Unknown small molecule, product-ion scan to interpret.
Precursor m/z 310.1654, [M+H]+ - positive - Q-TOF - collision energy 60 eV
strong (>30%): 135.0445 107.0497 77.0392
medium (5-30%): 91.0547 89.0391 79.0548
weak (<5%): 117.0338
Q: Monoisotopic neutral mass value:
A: 309.1576
Q: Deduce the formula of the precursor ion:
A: C16H24NO5+
Q: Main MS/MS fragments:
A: 135.0445 C8H7O2+; 117.0338 C8H5O+; 107.0497 C7H7O+; 91.0547 C7H7+; 89.0391 C7H5+; 79.0548 C6H7+; 77.0392 C6H5+
Q: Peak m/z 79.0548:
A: C6H7+
Q: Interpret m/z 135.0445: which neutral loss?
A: C8H17NO3
Q: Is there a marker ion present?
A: 135.0445 = methylenedioxybenzyl or methoxybenzoyl; 91.0547 = benzyl/tropylium; 77.0392 = phenyl
Q: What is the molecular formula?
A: C16H23NO5
Q: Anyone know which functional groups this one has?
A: carboxylic acid, methoxy, tertiary amine, benzene ring, morpholine
Q: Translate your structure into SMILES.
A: COCC1CN(Cc2cc(C(=O)O)ccc2OC)CC(C)O1
